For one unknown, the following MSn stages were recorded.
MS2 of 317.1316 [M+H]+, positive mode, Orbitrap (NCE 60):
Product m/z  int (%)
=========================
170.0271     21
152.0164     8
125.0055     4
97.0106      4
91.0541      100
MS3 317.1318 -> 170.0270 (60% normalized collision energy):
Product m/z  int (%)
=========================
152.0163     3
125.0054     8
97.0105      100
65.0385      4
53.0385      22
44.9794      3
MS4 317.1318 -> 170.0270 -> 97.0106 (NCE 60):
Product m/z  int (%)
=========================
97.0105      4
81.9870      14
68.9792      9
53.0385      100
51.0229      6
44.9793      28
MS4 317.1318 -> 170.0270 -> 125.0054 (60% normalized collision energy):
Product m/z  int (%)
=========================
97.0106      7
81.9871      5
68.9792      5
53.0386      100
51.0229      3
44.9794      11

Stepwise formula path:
C17H21N2O2S+ -(C10H13N)-> C7H8NO2S+ -(CH3NO)-> C6H5OS+
{"formula": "C17H20N2O2S", "name": "Tinoridine", "smiles": "c1cccc(CN2CCc3c(sc(N)c3C(=O)OCC)C2)c1"}
